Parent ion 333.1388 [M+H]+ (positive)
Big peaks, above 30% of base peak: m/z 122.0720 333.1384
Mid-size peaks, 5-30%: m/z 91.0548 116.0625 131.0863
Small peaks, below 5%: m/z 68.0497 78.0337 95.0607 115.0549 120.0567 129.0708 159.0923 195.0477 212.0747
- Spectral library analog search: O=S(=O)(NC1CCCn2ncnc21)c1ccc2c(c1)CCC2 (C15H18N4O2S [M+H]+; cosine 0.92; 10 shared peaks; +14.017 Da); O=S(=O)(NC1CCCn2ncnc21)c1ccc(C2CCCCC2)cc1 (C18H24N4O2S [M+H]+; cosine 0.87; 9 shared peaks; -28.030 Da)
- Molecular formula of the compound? C16H20N4O2S
- Identify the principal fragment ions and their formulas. 131.0863 C10H11+; 122.0720 C6H8N3+; 91.0548 C7H7+
- Which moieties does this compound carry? sulfonamide, benzene ring
- Proposed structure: O=S(=O)(NC1CCCn2ncnc21)c1ccc2c(c1)CCCC2
- Instrument: Bruker timsTOF Pro 2
- CE: stepped 20/40/60 eV
- Collision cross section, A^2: 180.5
